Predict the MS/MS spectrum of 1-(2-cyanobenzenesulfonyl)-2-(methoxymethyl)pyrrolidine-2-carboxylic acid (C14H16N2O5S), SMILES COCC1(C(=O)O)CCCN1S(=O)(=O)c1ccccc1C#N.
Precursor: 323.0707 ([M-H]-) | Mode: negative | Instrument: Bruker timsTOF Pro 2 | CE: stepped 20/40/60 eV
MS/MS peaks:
323.071 | 8 = C14H15N2O5S-
247.055 | 6 = C12H11N2O2S-
183.092 | 4
165.997 | 68 = C7H4NO2S-
118.031 | 11
102.035 | 100 = C7H4N-
Collision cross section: 166.6
